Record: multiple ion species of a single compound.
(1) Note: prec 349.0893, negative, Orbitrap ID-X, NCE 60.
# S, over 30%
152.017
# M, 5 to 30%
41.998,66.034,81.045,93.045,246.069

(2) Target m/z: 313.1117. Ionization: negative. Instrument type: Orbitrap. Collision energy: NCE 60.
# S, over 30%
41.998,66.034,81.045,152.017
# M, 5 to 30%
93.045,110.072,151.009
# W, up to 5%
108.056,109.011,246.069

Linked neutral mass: 314.1199 from 349.0893 as [M+Cl]-; 314.1190 from 313.1117 as [M-H]-
FORMULA	C16H18N4OS
FRAGMENTS	from the [M-H]- precursor, 152.017 C7H6NOS-, 93.045 C5H5N2-, 81.045 C4H5N2-, 66.034 C4H4N-, 41.998 CNO-
SMILES	O=C(CC(c1ccsc1)n1cccc1)NCCc1cnc[nH]1
